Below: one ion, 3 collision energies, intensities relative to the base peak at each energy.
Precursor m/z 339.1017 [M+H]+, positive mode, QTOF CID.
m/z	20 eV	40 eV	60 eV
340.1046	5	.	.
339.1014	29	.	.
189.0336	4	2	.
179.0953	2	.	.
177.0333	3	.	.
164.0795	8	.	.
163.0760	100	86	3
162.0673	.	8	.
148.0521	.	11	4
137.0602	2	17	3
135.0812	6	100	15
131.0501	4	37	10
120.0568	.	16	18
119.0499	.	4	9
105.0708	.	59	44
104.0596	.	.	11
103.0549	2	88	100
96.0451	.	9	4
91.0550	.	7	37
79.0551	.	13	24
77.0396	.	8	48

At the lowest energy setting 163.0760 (C10H11O2+) is the base peak; at the highest, 103.0549 (C8H7+) is.
fragments: 163.0760 C10H11O2+, 148.0521 C9H8O2+, 137.0602 C8H9O2+, 135.0812 C9H11O+, 131.0501 C9H7O+, 120.0568 C8H8O+, 105.0708 C8H9+, 103.0549 C8H7+
formula: C15H18N2O5S
smiles: COc1cccc2c1OCC(NS(=O)(=O)Cc1nocc1C)C2
